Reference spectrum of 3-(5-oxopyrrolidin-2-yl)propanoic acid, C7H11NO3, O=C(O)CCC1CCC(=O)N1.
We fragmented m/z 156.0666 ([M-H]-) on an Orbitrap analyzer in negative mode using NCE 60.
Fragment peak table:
strong (>30%): 41.9981 [CNO-]
medium (5-30%): 52.0188 [C3H2N-] 54.0344 [C3H4N-] 81.0215 [C4H3NO-] 82.0293 [C4H4NO-] 110.0606 [C6H8NO-]
weak (<5%): 58.0294 [C2H4NO-] 82.0657 [C5H8N-] 112.0764 [C6H10NO-]
